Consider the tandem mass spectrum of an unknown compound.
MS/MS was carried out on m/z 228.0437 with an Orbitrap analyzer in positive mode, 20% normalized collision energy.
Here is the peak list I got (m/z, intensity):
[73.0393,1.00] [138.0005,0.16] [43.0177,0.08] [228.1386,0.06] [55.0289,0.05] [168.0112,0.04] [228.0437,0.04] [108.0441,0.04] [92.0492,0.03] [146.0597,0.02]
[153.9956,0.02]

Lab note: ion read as [M+H]+, so M = 228.0437 - 1.0073 = 227.0364 Da.
There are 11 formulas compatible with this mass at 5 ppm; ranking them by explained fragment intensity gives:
C8H9N3O3S -0.2 ppm, 99%
C5H7F2N3O5 +4.6 ppm, 79%
C6H3F2N7O -1.3 ppm, 12%
C16H5NO -3.0 ppm, 10%
Evidence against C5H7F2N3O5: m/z 108.0441 is matched only by C6H6NO+ from C8H9N3O3S.
Top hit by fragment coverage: C8H9N3O3S [-0.2 ppm, RDBE 6]
Here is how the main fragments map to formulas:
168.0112 C7H6NO2S+, loss of CH4N2O
138.0005 C6H4NOS+, loss of C2H6N2O2
73.0393 C2H5N2O+, loss of C6H5NO2S
55.0289 C2H3N2+, loss of C6H7NO3S
43.0177 C2H3O+, loss of C6H7N3O2S
Correct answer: NNC(=O)CSc1ccccc1[N+](=O)[O-] with formula C8H9N3O3S
